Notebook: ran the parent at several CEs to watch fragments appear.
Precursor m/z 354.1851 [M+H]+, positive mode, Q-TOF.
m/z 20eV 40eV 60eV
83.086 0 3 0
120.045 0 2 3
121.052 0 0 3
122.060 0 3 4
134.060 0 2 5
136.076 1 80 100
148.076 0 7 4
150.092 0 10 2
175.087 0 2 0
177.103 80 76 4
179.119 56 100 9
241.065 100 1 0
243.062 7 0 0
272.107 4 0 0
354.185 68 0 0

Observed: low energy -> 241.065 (C10H13N2O3S+) base peak; high energy -> 136.076 (C8H10NO+) base peak.
fragments	241.065 C10H13N2O3S+; 179.119 C10H15N2O+; 177.103 C10H13N2O+; 136.076 C8H10NO+
formula	C17H27N3O3S
smiles	CN(C1CCCCC1)S(=O)(=O)N1CCN(c2cccc(O)c2)CC1
name	N-cyclohexyl-4-(3-hydroxyphenyl)-N-methylpiperazine-1-sulfonamide
